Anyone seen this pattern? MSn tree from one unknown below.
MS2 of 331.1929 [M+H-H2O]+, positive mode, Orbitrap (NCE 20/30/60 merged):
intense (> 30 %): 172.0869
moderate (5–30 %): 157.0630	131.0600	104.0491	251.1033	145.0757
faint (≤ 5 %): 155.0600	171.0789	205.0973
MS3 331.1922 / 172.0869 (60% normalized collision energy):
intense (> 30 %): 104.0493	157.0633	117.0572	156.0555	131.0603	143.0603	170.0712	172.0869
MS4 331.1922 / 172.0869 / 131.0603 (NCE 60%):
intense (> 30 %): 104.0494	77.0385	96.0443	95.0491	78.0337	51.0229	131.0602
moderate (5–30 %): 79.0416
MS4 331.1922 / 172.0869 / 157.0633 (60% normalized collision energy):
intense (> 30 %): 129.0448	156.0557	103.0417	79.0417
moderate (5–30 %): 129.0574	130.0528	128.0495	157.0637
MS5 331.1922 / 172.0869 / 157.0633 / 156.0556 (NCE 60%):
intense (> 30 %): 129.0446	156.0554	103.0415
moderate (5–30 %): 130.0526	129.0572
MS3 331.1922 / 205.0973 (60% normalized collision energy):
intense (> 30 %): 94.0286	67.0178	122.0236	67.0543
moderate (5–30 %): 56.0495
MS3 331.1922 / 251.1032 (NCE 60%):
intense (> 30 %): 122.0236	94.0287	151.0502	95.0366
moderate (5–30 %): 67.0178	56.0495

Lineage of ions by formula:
C21H23N4+, minus C11H13N gives C10H10N3+, minus C2H3N gives C8H7N2+
C21H23N4+, minus C11H13N gives C10H10N3+, minus CH3 gives C9H7N3+, minus H gives C9H6N3+
formula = C21H24N4O
smiles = Cn1cc(CNCC2(O)CCCc3ccccc32)c(-c2ccncc2)n1
